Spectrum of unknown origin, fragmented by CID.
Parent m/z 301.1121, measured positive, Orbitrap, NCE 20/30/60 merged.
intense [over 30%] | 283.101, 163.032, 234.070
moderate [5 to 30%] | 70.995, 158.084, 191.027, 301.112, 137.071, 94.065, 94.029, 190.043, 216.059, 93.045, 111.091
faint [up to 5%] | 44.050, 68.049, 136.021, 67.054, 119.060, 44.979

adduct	[M+H]+
formula	C15H16N4OS
smiles	O=C(Cc1csc(-n2cccc2)n1)NCCn1cccc1
